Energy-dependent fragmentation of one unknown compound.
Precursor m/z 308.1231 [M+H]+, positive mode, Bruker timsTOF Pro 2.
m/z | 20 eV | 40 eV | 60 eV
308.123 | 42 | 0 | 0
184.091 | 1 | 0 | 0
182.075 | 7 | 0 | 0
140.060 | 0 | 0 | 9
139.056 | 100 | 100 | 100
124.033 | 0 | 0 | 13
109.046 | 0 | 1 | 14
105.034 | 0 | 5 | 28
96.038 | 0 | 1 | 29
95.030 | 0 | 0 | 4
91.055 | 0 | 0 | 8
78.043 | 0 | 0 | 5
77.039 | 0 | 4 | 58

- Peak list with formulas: 139.056 C8H8FO+, 109.046 C7H6F+, 105.034 C7H5O+, 96.038 C6H5F+, 77.039 C6H5+
- Which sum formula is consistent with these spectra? C15H18FN3OS
- Write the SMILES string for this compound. COc1ccc(CSc2nnc3n2CCCCC3)cc1F
- Name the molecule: 3-{[(3-fluoro-4-methoxyphenyl)methyl]sulfanyl}-5H,6H,7H,8H,9H-[1,2,4]triazolo[4,3-a]azepine
